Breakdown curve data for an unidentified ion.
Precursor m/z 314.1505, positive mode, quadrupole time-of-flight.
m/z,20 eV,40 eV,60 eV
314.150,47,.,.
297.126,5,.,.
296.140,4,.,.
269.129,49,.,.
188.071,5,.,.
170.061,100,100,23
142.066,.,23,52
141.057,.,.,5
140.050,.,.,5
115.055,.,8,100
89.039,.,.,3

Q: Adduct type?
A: [M+H]+
Q: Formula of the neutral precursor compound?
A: C17H19N3O3
Q: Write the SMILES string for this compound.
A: COC1CC(C(N)=O)N(C(=O)c2cccc3ccc(C)nc23)C1
